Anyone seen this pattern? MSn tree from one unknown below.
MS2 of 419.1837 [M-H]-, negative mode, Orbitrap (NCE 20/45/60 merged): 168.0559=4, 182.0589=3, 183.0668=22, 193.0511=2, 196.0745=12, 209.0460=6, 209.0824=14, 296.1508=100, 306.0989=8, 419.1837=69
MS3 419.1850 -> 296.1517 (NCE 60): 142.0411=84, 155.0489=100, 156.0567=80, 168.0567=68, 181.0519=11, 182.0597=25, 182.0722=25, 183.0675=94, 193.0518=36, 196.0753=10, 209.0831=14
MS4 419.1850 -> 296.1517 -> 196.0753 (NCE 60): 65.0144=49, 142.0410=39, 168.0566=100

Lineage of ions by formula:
C22H23N6O3- -(C6H5NO2)-> C16H18N5O- -(C5H10NO)-> C11H8N4-
Formula	C22H24N6O3
Smiles	n1(CCN2CCOCC2)c(N)c(C(=O)NCc2ccco2)c2nc3ccccc3nc21
